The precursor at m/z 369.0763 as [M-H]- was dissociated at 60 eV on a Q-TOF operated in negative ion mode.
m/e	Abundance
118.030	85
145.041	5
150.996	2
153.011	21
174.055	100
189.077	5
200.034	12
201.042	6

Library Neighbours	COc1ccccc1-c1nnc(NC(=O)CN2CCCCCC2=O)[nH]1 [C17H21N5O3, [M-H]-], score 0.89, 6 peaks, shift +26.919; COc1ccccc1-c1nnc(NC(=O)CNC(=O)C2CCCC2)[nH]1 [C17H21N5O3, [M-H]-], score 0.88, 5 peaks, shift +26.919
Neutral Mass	370.0833
Candidate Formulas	C10H17Cl2FN8O2 (+0.1 ppm), C18H15ClN4O3 (+0.8 ppm), C10H16ClF5N4O3 (+1.3 ppm), C20H15FO6 (-4.6 ppm), C10H22ClF2N2O6P (-9.8 ppm); 157 CHNOPSFCl formulas within 10 ppm
Formula	C18H15ClN4O3
Smiles	COc1ccccc1-c1nnc(NC(=O)C2Cc3cc(Cl)ccc3O2)[nH]1
